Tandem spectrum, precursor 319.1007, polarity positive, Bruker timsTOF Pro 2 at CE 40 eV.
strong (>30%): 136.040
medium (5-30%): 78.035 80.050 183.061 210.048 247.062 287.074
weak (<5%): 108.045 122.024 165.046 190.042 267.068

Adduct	[M+H]+
Neutral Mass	318.0928
Precursor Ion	C15H13F2N4O2+
Fragments	247.062 C14H7N4O+; 210.048 C9H6F2N3O+; 136.040 C7H6NO2+
Formula	C15H12F2N4O2
Rdbe	11
Groups	amide, methoxy, benzene ring, pyridine, imidazole
Smiles	N(C(=O)c1cccnc1OC)c1ccc2[nH]c(C(F)F)nc2c1
